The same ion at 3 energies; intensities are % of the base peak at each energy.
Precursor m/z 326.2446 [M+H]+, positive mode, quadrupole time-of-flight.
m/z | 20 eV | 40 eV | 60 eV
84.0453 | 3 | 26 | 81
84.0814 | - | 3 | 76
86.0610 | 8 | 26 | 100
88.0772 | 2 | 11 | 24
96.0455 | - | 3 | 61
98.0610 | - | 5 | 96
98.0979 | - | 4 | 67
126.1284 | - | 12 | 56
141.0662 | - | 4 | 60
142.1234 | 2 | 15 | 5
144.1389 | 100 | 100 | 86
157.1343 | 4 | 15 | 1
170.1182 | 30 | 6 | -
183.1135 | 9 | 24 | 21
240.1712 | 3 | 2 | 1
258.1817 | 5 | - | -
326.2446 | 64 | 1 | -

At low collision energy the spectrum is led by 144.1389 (C8H18NO+); at high energy, 86.0610 (C4H8NO+) takes over.
1. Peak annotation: 183.1135 C9H15N2O2+, 170.1182 C9H16NO2+, 157.1343 C8H17N2O+, 144.1389 C8H18NO+, 142.1234 C8H16NO+, 141.0662 C6H9N2O2+, 126.1284 C8H16N+, 98.0979 C6H12N+
2. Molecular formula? C17H31N3O3
3. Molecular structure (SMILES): CCCN1CC(CNC(=O)N2CCCOC(C(C)C)C2)CC1=O
4. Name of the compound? N-[(5-oxo-1-propylpyrrolidin-3-yl)methyl]-2-(propan-2-yl)-1,4-oxazepane-4-carboxamide
